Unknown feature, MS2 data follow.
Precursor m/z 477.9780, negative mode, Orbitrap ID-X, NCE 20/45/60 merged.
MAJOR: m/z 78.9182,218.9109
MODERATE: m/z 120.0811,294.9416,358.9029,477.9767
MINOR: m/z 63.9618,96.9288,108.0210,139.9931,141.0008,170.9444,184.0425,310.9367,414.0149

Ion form [M-H]-; neutral M computed as 477.9780 + 1.0073 = 478.9853.
Elemental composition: C20H18BrNO4S2, -1.6 ppm, RDBE 12.
What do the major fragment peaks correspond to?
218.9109 C6H4BrO2S-, loss of C14H13NO2S
120.0811 C8H10N-, loss of C12H7BrO4S2
78.9182 Br-, loss of C20H17NO4S2; bromide
63.9618 O2S-, loss of C20H17BrNO2S
Matched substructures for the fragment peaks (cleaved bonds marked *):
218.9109 *S(=O)(=O)c1ccc(Br)cc1
120.0811 *Nc1ccc(C)cc1C
The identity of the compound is Cc1ccc(NS(=O)(=O)c2cccc(S(=O)(=O)c3ccc(Br)cc3)c2)c(C)c1, formula C20H18BrNO4S2.
